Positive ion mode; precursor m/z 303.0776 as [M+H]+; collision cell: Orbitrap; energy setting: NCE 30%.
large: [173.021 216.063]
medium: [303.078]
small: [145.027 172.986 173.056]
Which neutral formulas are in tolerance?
C13H13F3N2OS (+0.8 ppm), C9H17Cl2FN4O2 (-3.1 ppm), C9H15N6O2PS (-3.8 ppm); 30 CHNOPSFCl formulas within 5 ppm
Elemental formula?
C13H13F3N2OS
Q: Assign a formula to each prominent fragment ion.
216.063 C10H9F3NO+; 173.021 C8H4F3O+
Structure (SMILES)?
CCSC1=NCCN1C(=O)c1ccc(C(F)(F)F)cc1
